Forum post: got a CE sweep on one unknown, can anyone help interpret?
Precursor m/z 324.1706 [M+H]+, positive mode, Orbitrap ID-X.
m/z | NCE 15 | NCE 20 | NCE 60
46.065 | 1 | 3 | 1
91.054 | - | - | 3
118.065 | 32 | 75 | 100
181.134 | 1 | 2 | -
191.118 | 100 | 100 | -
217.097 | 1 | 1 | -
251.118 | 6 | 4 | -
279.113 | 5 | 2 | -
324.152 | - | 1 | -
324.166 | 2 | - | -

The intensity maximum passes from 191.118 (C11H15N2O+) at low energy to 118.065 (C8H8N+) at high energy.
1. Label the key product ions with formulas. 191.118 C11H15N2O+, 118.065 C8H8N+
2. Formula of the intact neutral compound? C19H21N3O2
3. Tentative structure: CCNC(=O)C1Cc2ccccc2N1C(=O)NCc1ccccc1
